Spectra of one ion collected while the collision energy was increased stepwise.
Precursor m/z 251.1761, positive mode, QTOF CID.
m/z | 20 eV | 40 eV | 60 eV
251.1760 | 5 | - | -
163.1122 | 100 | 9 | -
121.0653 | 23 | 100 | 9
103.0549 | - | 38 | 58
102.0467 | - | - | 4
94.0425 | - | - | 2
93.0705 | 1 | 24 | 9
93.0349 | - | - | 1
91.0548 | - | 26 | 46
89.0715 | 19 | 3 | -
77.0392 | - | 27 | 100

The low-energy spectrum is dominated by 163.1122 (C11H15O+), the high-energy spectrum by 77.0392 (C6H5+).
ADDUCT	[M+H]+
FORMULA	C14H22N2O2
SMILES	CCNC(=O)NC(C)c1cccc(OC(C)C)c1
